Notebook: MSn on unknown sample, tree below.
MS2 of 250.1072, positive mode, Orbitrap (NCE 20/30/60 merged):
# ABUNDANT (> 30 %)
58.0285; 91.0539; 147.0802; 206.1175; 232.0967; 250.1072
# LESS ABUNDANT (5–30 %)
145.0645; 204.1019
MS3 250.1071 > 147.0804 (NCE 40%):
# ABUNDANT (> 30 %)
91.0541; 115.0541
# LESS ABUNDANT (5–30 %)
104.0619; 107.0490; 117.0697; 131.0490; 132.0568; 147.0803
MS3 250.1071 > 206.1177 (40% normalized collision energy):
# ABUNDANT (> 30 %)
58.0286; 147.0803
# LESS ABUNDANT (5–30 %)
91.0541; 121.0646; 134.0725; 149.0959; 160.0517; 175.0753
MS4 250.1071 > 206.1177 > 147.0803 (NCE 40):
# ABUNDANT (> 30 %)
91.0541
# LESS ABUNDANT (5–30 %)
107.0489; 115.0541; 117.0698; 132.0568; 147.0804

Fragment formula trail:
C13H16NO4+ -(C3H5NO3)-> C10H11O+
C13H16NO4+ -(CO2)-> C12H16NO2+ -(C2H5NO)-> C10H11O+
Which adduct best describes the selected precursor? [M+H]+
Formula: C13H15NO4
Give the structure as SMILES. COc1ccc(C2C(C(=O)O)CC(=O)N2C)cc1
Name: 2-(4-methoxyphenyl)-1-methyl-5-oxopyrrolidine-3-carboxylic acid
